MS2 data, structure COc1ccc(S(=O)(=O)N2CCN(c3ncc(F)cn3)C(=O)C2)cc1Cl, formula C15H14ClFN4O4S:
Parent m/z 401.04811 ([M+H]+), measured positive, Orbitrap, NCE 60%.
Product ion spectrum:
m/e | intensity
77.03844 | 48
95.04902 | 143
105.04460 | 62
113.01512 | 50
113.05089 | 60
125.98652 | 117
126.04609 | 78
129.01010 | 45
139.00568 | 92
140.06175 | 999
157.00493 | 304
159.02058 | 118
167.07274 | 61
169.01627 | 446
195.06753 | 54
204.97214 | 148
